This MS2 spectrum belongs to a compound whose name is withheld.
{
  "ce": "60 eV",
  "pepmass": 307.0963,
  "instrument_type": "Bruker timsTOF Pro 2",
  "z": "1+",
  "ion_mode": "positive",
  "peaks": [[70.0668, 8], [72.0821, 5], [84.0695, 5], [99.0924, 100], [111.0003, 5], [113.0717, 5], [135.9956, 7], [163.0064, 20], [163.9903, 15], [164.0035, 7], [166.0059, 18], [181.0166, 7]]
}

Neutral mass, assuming [M+H]+: 307.0963 - 1.0073 = 306.0890 Da.
The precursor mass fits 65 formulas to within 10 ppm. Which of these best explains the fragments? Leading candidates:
C9H12F2N6O4 +0.7 ppm, 79%
C14H15ClN4O2 +2.2 ppm, 91%
C13H15N4O3P +2.8 ppm, 91%
C12H11FN6O3 +4.4 ppm, 91%
Equally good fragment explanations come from C14H15ClN4O2 and C13H15N4O3P. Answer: C14H15ClN4O2, with +2.2 ppm error and RDBE 9.
Annotated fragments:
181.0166 C8H6ClN2O+, loss of C6H10N2O
163.9903 C8H3ClNO+, loss of C6H13N3O
163.0064 C8H4ClN2+, loss of C6H12N2O2
99.0924 C5H11N2+, loss of C9H5ClN2O2
70.0668 C4H8N+, loss of C10H8ClN3O2
Likely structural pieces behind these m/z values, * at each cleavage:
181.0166 *c1nc2ccc(Cl)cc2c(=O)[nH]1
Thus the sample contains 6-chloro-2-[(4-methyl-3-oxopiperazin-1-yl)methyl]-3,4-dihydroquinazolin-4-one (C14H15ClN4O2), drawn as CN1CCN(Cc2nc3ccc(Cl)cc3c(=O)[nH]2)CC1=O.
